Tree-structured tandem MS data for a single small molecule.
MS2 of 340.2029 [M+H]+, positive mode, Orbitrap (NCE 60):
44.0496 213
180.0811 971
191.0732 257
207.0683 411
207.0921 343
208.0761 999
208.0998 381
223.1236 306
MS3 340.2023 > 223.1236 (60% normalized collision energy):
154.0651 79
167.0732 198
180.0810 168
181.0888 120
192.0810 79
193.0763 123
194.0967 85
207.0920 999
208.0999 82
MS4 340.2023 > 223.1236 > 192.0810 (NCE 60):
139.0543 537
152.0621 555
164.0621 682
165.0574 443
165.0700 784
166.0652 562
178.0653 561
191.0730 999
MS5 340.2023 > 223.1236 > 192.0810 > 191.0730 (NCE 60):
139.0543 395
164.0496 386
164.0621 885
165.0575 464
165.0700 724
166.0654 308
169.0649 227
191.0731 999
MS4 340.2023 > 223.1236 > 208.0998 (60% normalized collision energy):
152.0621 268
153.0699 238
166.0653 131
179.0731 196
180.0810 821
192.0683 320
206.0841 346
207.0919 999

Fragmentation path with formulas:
C20H26N3O2+ -(C5H11NO2)-> C15H15N2+ -(CH5N)-> C14H10N+ -(H)-> C14H9N+
C20H26N3O2+ -(C5H11NO2)-> C15H15N2+ -(CH3)-> C14H12N2+
Question: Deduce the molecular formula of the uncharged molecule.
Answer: C20H25N3O2
Question: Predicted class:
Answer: Alkaloids and derivatives > Ergoline and derivatives > Lysergic acids and derivatives
Question: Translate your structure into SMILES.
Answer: CCC(CO)NC(=O)C1C=C2c3cccc4[nH]cc(c34)CC2N(C)C1
Question: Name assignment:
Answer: methylergonovine
